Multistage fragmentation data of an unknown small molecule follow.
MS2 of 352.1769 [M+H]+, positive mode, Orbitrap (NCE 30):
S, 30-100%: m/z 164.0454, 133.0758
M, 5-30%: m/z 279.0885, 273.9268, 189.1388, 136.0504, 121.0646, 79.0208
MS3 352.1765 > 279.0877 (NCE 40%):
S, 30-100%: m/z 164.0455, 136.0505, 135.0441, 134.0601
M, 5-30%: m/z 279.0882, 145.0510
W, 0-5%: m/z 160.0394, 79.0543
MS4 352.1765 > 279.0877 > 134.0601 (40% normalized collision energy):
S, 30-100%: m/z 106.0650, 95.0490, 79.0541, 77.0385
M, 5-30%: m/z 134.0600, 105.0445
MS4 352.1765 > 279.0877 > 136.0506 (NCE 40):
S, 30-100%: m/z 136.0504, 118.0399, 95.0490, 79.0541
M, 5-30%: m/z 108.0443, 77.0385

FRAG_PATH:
C19H22N5O2+ -(C4H11N)-> C15H11N4O2+ -(C7H3N3O)-> C8H8NO+
Molecular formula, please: C19H21N5O2. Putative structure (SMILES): Cc1cc(C(=O)NCC(C)C)ccc1NC(=O)c1ccc2[nH]ncc2n1.
